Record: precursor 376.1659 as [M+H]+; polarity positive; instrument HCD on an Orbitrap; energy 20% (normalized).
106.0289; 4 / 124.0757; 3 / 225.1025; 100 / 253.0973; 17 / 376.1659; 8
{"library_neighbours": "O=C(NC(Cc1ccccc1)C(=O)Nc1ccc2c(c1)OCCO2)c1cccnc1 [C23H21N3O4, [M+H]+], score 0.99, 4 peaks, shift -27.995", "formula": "C22H21N3O3", "fragments": "253.0973 C15H13N2O2+, 225.1025 C14H13N2O+, 106.0289 C6H4NO+", "rdbe": "14", "smiles": "COc1ccc(NC(=O)C(Cc2ccccc2)NC(=O)c2cccnc2)cc1"}
